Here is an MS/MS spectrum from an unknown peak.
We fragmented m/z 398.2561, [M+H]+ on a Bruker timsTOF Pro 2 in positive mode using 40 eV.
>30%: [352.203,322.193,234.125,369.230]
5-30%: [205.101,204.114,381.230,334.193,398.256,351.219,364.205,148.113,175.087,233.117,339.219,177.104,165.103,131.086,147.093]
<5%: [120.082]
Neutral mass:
397.2478
Annotated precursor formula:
C22H32N5O2+
Note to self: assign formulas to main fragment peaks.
369.230 C21H29N4O2+, 352.203 C21H26N3O2+, 322.193 C20H24N3O+, 234.125 C12H16N3O2+, 204.114 C11H14N3O+
The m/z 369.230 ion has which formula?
C21H29N4O2+
Neutral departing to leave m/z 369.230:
CH3N
Formula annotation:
C22H31N5O2
Rings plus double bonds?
10
Detected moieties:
amide, primary amine, secondary amine, benzene ring, imidazole
Predicted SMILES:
CCc1ccccc1C(N)CNC(=O)Cn1cnc2c1CCNC21CCOCC1
